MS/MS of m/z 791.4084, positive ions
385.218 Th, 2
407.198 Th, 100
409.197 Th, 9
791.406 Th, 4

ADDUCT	[2M+Na]+
FORMULA	C19H32N2O4S
INSTRUMENT	Bruker timsTOF Pro 2
COLLISION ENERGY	20 eV
CCS	281.8
